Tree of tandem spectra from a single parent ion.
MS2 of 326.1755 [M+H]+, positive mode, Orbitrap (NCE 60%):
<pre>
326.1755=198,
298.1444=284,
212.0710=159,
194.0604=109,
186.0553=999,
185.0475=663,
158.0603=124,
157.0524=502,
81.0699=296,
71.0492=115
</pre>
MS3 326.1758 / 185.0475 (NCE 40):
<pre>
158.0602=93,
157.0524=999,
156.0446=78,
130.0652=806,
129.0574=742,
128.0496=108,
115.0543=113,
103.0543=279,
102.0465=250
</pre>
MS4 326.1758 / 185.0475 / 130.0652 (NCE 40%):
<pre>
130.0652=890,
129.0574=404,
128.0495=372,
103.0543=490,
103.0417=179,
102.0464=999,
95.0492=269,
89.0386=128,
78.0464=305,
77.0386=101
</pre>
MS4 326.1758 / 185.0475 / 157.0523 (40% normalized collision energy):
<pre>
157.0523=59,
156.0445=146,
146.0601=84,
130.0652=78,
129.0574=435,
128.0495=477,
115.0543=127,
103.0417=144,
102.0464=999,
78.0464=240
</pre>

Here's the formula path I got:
C20H24NO3+, minus C9H17O gives C11H7NO2+, minus CO gives C10H7NO+
{"formula": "C20H23NO3", "class": "Quinolones and derivatives", "smiles": "c12nc3ccc(C(=O)C4CCC(OC)CC4)cc3cc1CCCO2"}
